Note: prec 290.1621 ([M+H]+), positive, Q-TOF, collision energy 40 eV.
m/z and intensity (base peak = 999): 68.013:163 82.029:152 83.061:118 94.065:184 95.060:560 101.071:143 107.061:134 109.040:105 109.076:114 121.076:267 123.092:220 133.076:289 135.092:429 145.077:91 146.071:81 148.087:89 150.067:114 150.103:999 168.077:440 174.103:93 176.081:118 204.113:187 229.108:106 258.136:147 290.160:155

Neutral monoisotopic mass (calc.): 289.1539. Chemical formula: C14H19N5O2. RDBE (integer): 8. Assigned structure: C1CC(c2cnn(C)c2)CN1c1cc(O)nc(COC)n1.
